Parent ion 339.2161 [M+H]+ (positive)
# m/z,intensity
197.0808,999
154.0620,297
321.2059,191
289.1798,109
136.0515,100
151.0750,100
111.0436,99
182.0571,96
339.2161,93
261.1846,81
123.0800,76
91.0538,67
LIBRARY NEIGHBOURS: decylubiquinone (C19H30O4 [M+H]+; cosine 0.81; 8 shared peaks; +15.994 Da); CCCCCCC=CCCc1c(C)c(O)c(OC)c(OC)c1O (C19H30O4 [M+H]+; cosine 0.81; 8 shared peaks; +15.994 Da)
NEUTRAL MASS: 338.2093
FORMULA: C19H30O5
FRAGMENTS: 321.2059 C19H29O4+; 289.1798 C18H25O3+; 197.0808 C10H13O4+; 154.0620 C8H10O3+; 136.0515 C8H8O2+
NEUTRAL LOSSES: H2O (water) to 321.2059
CLASS: Prenol lipids / Quinone and hydroquinone lipids
SMILES: COC1=C(OC)C(=O)C(CCCCCCCCCCO)=C(C)C1=O
NAME: idebenone
INSTRUMENT: Orbitrap ID-X
COLLISION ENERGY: NCE 15/20/60 merged
